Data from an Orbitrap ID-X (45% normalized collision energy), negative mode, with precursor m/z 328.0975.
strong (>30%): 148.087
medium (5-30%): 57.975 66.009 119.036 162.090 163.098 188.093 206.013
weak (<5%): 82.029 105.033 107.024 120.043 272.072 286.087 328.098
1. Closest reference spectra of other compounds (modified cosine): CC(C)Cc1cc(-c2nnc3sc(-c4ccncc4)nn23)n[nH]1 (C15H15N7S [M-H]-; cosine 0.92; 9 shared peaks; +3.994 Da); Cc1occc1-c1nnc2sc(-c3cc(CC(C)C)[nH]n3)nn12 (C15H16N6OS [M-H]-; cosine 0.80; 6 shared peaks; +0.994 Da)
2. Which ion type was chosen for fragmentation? [M-H]-
3. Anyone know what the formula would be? C14H15N7OS
4. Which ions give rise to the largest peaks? 206.013 C7H4N5OS-
5. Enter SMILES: Cc1cc(-c2nn3c(-c4cc(CC(C)C)[nH]n4)nnc3s2)no1
